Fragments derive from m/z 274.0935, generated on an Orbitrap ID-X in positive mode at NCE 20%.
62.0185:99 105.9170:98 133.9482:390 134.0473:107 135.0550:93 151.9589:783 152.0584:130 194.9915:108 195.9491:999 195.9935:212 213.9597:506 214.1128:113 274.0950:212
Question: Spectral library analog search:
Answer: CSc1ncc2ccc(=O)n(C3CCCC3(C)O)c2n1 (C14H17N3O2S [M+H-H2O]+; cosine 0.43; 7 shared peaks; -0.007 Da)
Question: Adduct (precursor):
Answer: [M+H]+
Question: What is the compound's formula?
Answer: C12H11N5O3
Question: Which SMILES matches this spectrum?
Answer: Nc1cccc2nnn(C3CCC(=O)NC3=O)c(=O)c12
